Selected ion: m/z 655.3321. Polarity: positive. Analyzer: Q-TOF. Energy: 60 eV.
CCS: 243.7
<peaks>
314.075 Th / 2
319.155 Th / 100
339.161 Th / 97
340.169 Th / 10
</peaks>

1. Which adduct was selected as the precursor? [2M+Na]+
2. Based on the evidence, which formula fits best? C14H22F2N4O2
